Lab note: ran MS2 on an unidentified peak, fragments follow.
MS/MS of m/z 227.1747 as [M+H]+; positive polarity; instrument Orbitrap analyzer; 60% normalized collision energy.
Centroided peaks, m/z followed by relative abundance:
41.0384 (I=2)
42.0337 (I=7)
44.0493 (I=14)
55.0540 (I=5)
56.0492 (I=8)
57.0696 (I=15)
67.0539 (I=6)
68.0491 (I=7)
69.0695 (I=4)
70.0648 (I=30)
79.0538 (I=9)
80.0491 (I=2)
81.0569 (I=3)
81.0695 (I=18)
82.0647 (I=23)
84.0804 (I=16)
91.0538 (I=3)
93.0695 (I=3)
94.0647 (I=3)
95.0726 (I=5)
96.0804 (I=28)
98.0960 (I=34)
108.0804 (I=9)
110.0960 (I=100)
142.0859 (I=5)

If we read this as [M+H]+, the neutral should be 227.1747 - 1.0073 = 226.1674 Da.
Unambiguously C12H22N2O2: the only formula within 5 ppm (-3.1 ppm, RDBE 3).
What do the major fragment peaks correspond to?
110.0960 C7H12N+, loss of C5H11NO2
98.0960 C6H12N+, loss of C6H11NO2
96.0804 C6H10N+, loss of C6H13NO2
84.0804 C5H10N+, loss of C7H13NO2; tetrahydropyridinium (piperidine type)
82.0647 C5H8N+, loss of C7H15NO2
81.0695 C6H9+, loss of C6H14N2O2
70.0648 C4H8N+, loss of C8H15NO2
Interpreted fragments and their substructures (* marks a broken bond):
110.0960 *CCCC1(C*)CNC1
The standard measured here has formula C12H22N2O2 and structure CC(C)(C)OC(=O)N1CCCC2(CNC2)C1.
